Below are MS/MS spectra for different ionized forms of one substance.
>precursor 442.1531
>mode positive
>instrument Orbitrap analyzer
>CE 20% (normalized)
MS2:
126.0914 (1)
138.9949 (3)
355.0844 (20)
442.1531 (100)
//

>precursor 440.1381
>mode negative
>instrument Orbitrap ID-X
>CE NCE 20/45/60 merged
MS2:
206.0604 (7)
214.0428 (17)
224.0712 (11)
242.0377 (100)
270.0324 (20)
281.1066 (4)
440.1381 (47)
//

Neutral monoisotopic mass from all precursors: 441.1458 from 442.1531 as [M+H]+, 441.1454 from 440.1381 as [M-H]-.
FORMULA	C23H24ClN3O4
FRAGMENTS	from the [M-H]- precursor, 281.1066 C14H18ClN2O2-; 270.0324 C15H9ClNO2-; 242.0377 C14H9ClNO-; 214.0428 C13H9ClN-; 206.0604 C14H8NO-
SMILES	O=C1C(=O)N(CCCN2CCOCC2)C(c2cccnc2)C1=C(O)c1ccc(Cl)cc1
